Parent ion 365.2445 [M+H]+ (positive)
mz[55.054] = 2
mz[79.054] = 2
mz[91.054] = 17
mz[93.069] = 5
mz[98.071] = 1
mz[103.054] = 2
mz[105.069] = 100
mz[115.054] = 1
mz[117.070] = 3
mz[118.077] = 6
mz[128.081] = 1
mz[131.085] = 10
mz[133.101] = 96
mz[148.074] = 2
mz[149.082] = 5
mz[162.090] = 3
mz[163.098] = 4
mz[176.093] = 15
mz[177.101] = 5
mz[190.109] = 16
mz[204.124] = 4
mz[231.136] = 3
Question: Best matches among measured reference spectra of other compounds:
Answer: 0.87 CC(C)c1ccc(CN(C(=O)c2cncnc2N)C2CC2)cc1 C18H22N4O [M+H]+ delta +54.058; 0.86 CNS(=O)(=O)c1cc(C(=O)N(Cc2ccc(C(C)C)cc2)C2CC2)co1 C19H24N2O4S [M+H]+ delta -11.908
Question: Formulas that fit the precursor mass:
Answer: C21H28N6 (-0.9 ppm), C20H38ClFS (+1.5 ppm), C18H37FN2S2 (-2.7 ppm); 13 CHNOPSFCl formulas within 5 ppm
Question: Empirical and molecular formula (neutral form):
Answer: C21H28N6
Question: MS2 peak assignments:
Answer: 190.109 C9H12N5+; 176.093 C8H10N5+; 149.082 C7H9N4+; 133.101 C10H13+; 131.085 C10H11+; 118.077 C9H10+; 105.069 C8H9+; 91.054 C7H7+
Question: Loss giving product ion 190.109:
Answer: C12H17N
Question: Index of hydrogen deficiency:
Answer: 11
Question: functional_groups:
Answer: tertiary amine, benzene ring, piperazine
Question: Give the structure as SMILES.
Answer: CCc1nnc2cc(N3CCN(Cc4ccc(C(C)C)cc4)CC3)cnn12
Question: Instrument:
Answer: Orbitrap ID-X
Question: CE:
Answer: 60% (normalized)
